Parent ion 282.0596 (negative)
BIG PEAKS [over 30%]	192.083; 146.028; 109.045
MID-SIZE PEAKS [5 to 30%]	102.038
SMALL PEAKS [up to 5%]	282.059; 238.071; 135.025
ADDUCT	[M-H]-
NEUTRAL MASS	283.0678
CANDIDATE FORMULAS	C8H15ClFN5OS (-0.4 ppm), C10H12F3NO5 (+0.4 ppm), C13H14FNO3S (-3.4 ppm), C13H15Cl2N3 (+9.1 ppm); 34 CHNOPSFCl formulas within 10 ppm
FORMULA	C13H14FNO3S
FRAGMENTS	238.071 C12H13FNOS-; 192.083 C11H11FNO-; 146.028 C5H8NO2S-; 135.025 C8H4FO-; 109.045 C7H6F-; 102.038 C4H8NS-
GROUPS	carboxylic acid, amide, thioether, benzene ring, aryl fluoride
SMILES	O=C(Cc1ccc(F)cc1)NC1(C(=O)O)CCSC1
INSTRUMENT	Bruker timsTOF Pro 2
COLLISION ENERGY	20/40/60 eV combined
CCS	178.0
